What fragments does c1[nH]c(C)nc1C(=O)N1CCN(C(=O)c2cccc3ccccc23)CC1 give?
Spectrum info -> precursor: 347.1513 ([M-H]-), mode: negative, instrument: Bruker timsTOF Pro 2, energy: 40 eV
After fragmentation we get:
**above 30% of base peak** 81.0468 [C4H5N2-], 127.0557 [C10H7-], 150.0674 [C7H8N3O-], 239.1195 [C15H15N2O-]
**5-30%** 170.0613 [C11H8NO-]
**below 5%** 111.0572 [C5H7N2O-], 171.0444, 176.0825 [C9H10N3O-]
CCS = 193.2
